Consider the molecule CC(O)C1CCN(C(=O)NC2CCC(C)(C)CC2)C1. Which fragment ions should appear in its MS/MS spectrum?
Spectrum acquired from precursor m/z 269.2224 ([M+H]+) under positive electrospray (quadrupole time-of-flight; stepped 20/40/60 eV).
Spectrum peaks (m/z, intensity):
> (269.223 1.00)
> (116.108 0.86)
> (98.097 0.51)
> (142.087 0.08)
> (159.113 0.03)
> (81.071 0.02)
